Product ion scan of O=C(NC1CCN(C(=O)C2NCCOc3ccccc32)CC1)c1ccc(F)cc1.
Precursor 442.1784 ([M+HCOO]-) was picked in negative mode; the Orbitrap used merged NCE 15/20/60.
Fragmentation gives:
396.173 -> 100; 44.998 -> 40; 221.109 -> 31
95.030 -> 13; 41.998 -> 8; 70.029 -> 4
93.034 -> 2
